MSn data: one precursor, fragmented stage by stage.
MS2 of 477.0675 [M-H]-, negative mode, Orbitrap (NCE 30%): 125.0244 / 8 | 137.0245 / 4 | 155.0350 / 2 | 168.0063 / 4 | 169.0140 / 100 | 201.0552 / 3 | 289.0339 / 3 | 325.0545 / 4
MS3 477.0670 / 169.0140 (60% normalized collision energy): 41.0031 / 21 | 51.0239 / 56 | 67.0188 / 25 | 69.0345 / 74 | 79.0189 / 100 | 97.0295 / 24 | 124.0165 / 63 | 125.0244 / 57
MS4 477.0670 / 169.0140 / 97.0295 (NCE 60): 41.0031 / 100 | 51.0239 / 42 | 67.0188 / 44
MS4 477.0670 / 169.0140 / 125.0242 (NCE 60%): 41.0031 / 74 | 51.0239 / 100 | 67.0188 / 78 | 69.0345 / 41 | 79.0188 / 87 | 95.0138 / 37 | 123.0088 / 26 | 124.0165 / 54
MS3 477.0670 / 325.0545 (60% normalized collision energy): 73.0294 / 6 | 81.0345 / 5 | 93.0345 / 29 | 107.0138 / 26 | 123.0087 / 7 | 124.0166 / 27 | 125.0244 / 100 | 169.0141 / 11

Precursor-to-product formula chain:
C21H17O13-, minus C14H12O8 gives C7H5O5-, minus C2O3 gives C5H5O2-
C21H17O13-, minus C14H12O8 gives C7H5O5-, minus CO2 gives C6H5O3-
C21H17O13-, minus C7H4O4 gives C14H13O9-
FORMULA	C21H18O13
CLASS	Benzenoids > Benzene and substituted derivatives > Benzoic acids and derivatives
SMILES	O=C(O)C1=CC(O)C(OC(=O)c2cc(O)c(O)c(O)c2)C(OC(=O)c2cc(O)c(O)c(O)c2)C1
NAME	3,4-Di-o-galloylshikimicacid
REPORTED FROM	Castanopsis sieboldii, Castanopsis cuspidata
